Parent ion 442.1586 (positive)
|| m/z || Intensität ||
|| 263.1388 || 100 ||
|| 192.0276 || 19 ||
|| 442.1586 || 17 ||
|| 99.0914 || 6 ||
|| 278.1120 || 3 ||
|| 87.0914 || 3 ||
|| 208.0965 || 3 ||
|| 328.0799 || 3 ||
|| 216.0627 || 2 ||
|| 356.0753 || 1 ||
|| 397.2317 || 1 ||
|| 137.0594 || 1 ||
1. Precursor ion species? [M+H]+
2. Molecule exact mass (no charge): 441.1522
3. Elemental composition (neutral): C23H24FN3O3S
4. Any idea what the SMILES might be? COc1ccccc1OCC(=O)N1CCN(Cc2nc(-c3ccc(F)cc3)cs2)CC1
5. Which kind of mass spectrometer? Orbitrap ID-X
6. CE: NCE 30
